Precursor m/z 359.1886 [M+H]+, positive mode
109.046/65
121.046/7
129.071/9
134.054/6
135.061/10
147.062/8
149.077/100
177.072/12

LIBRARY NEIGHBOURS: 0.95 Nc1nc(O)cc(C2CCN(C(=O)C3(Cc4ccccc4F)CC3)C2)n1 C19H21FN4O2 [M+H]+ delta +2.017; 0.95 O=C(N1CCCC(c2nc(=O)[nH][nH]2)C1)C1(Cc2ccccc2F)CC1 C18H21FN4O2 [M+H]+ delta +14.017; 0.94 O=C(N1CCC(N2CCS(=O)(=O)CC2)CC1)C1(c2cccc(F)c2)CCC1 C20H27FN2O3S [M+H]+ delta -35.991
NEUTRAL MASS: 358.1805
FORMULA: C19H23FN4O2
FRAGMENTS: 177.072 C11H10FO+; 149.077 C10H10F+; 147.062 C10H8F+; 135.061 C9H8F+; 134.054 C9H7F+; 121.046 C8H6F+; 109.046 C7H6F+
DIAGNOSTIC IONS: 109.046 = fluorobenzyl
SMILES: Cn1cc(C2CN(C(=O)C3(Cc4ccc(F)cc4)CC3)CC2OC)nn1
INSTRUMENT: Bruker timsTOF Pro 2
COLLISION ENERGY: 40 eV
CCS: 175.9
